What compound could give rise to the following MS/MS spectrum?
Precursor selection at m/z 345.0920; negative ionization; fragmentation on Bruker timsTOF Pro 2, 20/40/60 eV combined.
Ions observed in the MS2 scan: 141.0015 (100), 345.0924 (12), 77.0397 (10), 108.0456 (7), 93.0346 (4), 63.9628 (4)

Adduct [M-H]- -> M = 345.0920 + 1.0073 = 346.0993 Da
We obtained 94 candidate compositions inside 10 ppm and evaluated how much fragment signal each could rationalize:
C10H18N8O2S2 -0.4 ppm, 100%
C12H21F3N2O2S2 -1.1 ppm, 100%
C17H18N2O4S +1.6 ppm, 100%
C14H19FN2O5S -1.7 ppm, 100%
Fragment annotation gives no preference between C17H18N2O4S and C10H18N8O2S2; C17H18N2O4S is the formula (+1.6 ppm, RDBE 10).
The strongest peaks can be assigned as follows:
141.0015 C6H5O2S-, loss of C11H12N2O2
108.0456 C6H6NO-, loss of C11H11NO3S
93.0346 C6H5O-, loss of C11H12N2O3S
77.0397 C6H5-, loss of C11H12N2O4S
63.9628 O2S-, loss of C17H17N2O2
Substructures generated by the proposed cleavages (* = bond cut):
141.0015 *S(=O)(=O)c1ccccc1
108.0456 *Nc1ccccc1O
93.0346 *c1ccccc1O
77.0397 *c1ccccc1
Taken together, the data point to (2S)-1-(benzenesulfonyl)-N-(2-hydroxyphenyl)pyrrolidine-2-carboxamide (C17H18N2O4S; O=C(Nc1ccccc1O)C1CCCN1S(=O)(=O)c1ccccc1).
